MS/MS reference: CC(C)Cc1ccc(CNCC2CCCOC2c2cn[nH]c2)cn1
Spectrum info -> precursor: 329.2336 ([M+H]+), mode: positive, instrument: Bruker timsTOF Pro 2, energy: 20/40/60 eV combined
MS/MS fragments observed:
# strong
106.065, 148.112, 150.128, 177.139, 282.145, 329.234
# medium
92.050, 93.057, 96.081, 100.076, 108.081, 136.112, 139.087, 141.103, 149.119
# weak
77.038, 79.054, 153.103, 211.144
CCS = 180.4
